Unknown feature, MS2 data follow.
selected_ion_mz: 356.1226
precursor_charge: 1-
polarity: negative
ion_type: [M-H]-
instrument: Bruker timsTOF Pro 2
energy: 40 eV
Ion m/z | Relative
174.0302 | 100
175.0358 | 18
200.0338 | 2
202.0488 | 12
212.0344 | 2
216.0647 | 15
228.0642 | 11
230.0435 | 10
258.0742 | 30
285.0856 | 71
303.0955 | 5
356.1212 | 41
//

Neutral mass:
357.1300
Ion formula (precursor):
C16H17F3N3O3-
Annotate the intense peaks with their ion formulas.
228.0642 C11H9F3NO-, 216.0647 C10H9F3NO-, 202.0488 C9H7F3NO-
Which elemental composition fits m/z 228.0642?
C11H9F3NO-
Precursor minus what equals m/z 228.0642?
C5H8N2O2
Formula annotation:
C16H18F3N3O3
Q: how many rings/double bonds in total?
8
Functional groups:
phenol, tertiary amine, benzene ring, morpholine, trifluoromethyl
Compound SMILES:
CCc1nnc(C2CN(Cc3cc(O)cc(C(F)(F)F)c3)CCO2)o1
